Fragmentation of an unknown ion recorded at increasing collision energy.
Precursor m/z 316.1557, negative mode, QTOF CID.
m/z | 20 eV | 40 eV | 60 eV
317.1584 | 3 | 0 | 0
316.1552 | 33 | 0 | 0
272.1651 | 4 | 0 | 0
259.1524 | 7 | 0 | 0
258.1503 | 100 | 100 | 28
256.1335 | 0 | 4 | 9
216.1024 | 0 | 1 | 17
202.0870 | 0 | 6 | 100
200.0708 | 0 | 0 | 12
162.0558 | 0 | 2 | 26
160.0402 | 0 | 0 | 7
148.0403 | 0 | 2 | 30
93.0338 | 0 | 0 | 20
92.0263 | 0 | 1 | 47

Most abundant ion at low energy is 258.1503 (C16H20NO2-); at high energy it is 202.0870 (C12H12NO2-).
What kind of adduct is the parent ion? [M-H]-. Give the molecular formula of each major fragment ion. 258.1503 C16H20NO2-, 216.1024 C13H14NO2-, 202.0870 C12H12NO2-, 200.0708 C12H10NO2-, 162.0558 C9H8NO2-, 148.0403 C8H6NO2-, 93.0338 C6H5O-, 92.0263 C6H4O-. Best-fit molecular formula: C18H23NO4. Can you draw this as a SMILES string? CC=CCC1CCCN(C(=O)c2cccc(OCC(=O)O)c2)C1.
